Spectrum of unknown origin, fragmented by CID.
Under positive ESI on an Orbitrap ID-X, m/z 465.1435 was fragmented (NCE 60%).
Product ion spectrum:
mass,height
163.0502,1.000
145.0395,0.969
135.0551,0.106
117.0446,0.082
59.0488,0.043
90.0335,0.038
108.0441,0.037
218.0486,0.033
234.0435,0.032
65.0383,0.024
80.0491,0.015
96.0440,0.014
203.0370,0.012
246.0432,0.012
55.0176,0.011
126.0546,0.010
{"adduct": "[M+H]+", "fragments": "163.0502 C8H7N2O2+; 145.0395 C8H5N2O+; 135.0551 C7H7N2O+; 117.0446 C7H5N2+; 59.0488 C3H7O+", "formula": "C23H21ClN6O3", "groups": "amide, methoxy, pyridine, imidazole, pyrimidine, aryl chloride", "smiles": "COCCOc1nc(-c2ccc(Cl)nc2)nc2c1CN(C(=O)c1ncn3ccccc13)CC2", "name": "THPP-1"}
